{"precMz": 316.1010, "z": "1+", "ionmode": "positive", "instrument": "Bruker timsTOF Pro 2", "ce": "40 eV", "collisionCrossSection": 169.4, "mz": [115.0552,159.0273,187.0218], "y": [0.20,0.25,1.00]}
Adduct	[M+H]+
Formula	C17H17NO3S
Fragments	187.0218 C11H7OS+; 159.0273 C10H7S+
Smiles	CC1(C(=O)O)CCN(C(=O)c2sccc2-c2ccccc2)C1
Name	3-methyl-1-(3-phenylthiophene-2-carbonyl)pyrrolidine-3-carboxylic acid
